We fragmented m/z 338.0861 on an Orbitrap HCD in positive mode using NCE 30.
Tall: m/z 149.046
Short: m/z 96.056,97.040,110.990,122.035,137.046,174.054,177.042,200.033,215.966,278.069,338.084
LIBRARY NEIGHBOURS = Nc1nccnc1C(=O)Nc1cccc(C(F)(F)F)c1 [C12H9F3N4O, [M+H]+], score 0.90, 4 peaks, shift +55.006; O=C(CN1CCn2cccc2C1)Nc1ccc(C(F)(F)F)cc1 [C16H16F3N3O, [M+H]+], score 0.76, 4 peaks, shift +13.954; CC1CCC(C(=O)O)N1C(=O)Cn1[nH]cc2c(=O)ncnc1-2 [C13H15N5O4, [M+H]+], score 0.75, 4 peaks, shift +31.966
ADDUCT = [M+H]+
CANDIDATE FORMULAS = C14H10F3N5O2 (+0.5 ppm), C15H15NO8 (-2.8 ppm), C11H23Cl2FNO3P (+3.4 ppm), C9H20ClNO10 (+3.7 ppm), C17H9F2N5O (+3.9 ppm); 40 CHNOPSFCl formulas within 5 ppm
FORMULA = C14H10F3N5O2
SMILES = O=C(Cn1nc2ncccn2c1=O)Nc1ccccc1C(F)(F)F
